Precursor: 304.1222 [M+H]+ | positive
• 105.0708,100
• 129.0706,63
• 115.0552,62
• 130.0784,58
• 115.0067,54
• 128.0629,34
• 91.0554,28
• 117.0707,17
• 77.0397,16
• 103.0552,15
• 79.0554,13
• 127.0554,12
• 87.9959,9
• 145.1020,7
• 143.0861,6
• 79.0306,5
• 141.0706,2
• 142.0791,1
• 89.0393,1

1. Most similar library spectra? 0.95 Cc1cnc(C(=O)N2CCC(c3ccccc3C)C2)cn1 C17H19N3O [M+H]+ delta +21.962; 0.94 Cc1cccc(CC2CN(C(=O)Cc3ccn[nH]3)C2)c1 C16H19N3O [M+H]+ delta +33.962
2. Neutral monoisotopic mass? 303.1138
3. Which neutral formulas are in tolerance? C9H17F4N5S (+2.8 ppm), C16H18ClN3O (+3.6 ppm), C9H21NO10 (-5.4 ppm), C8H22ClN5O3S (+5.7 ppm), C8H19F2N5O3S (-9.1 ppm); 34 CHNOPSFCl formulas within 10 ppm
4. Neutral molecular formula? C16H18ClN3O
5. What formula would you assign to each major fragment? 130.0784 C10H10+, 129.0706 C10H9+, 128.0629 C10H8+, 117.0707 C9H9+, 115.0552 C9H7+, 115.0067 C4H4ClN2+, 105.0708 C8H9+, 91.0554 C7H7+
6. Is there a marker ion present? 91.0554 = benzyl/tropylium, 77.0397 = phenyl
7. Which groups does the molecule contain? amide; benzene ring; pyrrolidine; pyrazole; aryl chloride
8. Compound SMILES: Cc1cccc(C2CCCN2C(=O)Cn2cc(Cl)cn2)c1
9. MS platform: Bruker timsTOF Pro 2
10. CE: 60 eV
11. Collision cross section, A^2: 169.8
